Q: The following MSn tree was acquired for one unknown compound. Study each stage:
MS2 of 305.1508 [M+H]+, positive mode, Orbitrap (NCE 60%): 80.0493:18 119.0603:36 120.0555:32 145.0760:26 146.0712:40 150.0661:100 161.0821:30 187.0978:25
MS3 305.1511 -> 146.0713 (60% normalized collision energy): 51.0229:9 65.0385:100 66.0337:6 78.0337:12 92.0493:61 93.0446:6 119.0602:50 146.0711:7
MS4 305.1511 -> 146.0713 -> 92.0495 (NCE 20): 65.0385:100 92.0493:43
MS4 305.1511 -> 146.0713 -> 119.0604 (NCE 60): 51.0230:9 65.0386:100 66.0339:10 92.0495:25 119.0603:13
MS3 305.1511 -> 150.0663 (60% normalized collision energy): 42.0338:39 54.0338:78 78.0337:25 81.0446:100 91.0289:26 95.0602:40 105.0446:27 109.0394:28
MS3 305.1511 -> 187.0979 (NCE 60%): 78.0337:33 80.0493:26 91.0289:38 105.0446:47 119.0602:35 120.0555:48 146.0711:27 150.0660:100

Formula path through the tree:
C17H17N6+ -(C9H9N3)-> C8H8N3+ -(C2H2N2)-> C6H6N+
C17H17N6+ -(C9H9N3)-> C8H8N3+ -(CHN)-> C7H7N2+
C17H17N6+ -(C7H6N2)-> C10H11N4+
Question: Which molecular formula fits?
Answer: C17H16N6
Question: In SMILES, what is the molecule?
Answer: Cc1cc2c(N3CC(n4cnc5ccccc54)C3)nccn2n1
